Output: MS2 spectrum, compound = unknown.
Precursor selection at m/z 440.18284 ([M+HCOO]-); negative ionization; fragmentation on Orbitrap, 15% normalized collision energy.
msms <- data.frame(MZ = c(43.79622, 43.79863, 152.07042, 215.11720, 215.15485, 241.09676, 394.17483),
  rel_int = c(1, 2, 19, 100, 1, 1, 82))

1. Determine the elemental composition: C22H25N3O4
2. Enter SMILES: COc1cc(NC(=O)Nc2ccc3c(c2)CCCN3C(=O)C2CC2)cc(OC)c1
